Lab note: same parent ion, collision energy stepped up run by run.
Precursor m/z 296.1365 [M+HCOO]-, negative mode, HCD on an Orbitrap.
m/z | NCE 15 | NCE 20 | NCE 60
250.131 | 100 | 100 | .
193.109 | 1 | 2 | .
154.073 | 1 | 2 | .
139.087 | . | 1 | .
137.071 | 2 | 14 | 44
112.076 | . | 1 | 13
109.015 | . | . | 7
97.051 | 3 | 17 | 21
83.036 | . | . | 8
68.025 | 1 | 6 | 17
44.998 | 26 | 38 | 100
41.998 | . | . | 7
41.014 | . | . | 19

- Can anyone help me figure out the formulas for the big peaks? 250.131 C11H16N5O2-, 112.076 C6H10NO-, 97.051 C3H5N4-, 68.025 C2H2N3-
- Formula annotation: C11H17N5O2
- What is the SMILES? n1c(NC(=O)CCC2CC2)ncn1CC(=O)NC
